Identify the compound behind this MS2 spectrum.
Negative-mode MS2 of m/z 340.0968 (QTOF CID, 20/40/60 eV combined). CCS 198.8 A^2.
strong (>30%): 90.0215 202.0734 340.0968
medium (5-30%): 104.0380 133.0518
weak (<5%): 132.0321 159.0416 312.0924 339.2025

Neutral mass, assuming [M-H]-: 340.0968 + 1.0073 = 341.1041 Da.
Elemental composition C17H16ClN5O (-0.8 ppm, RDBE 12), picked from 74 formulas within 10 ppm.
How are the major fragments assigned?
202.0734 C9H8N5O-, loss of C8H7Cl
133.0518 C6H5N4-, loss of C11H10ClNO
Substructure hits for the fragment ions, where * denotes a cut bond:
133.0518 *c1cnc2c(c1)nnn2C
The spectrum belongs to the C17H16ClN5O compound C1C(NC(=O)c2cnc3c(c2)nnn3C)CC1c1ccc(Cl)cc1.
